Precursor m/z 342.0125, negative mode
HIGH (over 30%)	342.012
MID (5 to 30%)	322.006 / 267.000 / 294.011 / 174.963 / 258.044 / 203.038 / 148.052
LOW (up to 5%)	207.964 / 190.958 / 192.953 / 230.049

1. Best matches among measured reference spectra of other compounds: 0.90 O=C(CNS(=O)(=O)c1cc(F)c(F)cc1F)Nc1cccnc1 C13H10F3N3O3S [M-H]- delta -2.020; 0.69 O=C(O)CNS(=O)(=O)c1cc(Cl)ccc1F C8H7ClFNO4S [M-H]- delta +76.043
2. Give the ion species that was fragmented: [M-H]-
3. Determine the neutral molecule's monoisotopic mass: 343.0194
4. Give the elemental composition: C13H11ClFN3O3S
5. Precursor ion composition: C13H10ClFN3O3S-
6. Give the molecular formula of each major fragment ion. 322.006 C13H9ClN3O3S-, 294.011 C12H9ClN3O2S-, 174.963 C6H4ClO2S-
7. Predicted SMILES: O=C(CNS(=O)(=O)c1cc(Cl)ccc1F)Nc1cccnc1
8. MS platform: Bruker timsTOF Pro 2
9. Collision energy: 20 eV
10. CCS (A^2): 172.2
